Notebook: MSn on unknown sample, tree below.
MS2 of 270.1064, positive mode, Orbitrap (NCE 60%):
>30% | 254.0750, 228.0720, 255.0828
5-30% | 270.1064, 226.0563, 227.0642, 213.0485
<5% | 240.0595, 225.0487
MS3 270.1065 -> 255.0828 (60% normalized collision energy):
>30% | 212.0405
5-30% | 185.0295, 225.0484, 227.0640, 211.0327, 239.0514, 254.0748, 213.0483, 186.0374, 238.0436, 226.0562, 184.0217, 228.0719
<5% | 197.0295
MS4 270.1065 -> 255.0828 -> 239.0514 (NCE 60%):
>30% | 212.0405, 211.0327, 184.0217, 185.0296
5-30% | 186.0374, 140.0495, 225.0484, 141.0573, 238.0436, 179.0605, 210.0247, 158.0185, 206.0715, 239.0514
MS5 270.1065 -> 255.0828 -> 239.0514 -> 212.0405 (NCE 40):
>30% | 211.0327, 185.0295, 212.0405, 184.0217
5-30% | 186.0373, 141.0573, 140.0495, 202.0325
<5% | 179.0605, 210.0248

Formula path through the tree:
C15H16N3S+ -(CH3)-> C14H13N3S+ -(CH4)-> C13H9N3S+ -(CHN)-> C12H8N2S+
Ionized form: [M]+
Which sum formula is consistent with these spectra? C15H16N3S+
Write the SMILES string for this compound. c1c2sc3cc(NC)ccc3nc-2ccc1=[N+](C)C
